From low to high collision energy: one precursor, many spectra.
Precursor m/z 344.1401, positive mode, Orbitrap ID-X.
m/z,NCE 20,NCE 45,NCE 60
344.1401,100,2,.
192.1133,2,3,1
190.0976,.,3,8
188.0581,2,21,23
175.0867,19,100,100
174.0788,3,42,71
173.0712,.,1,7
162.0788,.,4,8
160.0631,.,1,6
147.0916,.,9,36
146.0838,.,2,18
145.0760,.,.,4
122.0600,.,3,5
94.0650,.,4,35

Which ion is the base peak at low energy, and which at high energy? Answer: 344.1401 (C18H19FN3O3+) and 175.0867 (C10H11N2O+), respectively.
{"adduct": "[M+H]+", "fragments": "188.0581 C10H8N2O2+; 175.0867 C10H11N2O+; 174.0788 C10H10N2O+; 147.0916 C9H11N2+; 146.0838 C9H10N2+; 94.0650 C6H8N+", "formula": "C18H18FN3O3", "smiles": "Cn1cc(-c2ccco2)nc1CCNC(=O)COc1ccc(F)cc1"}
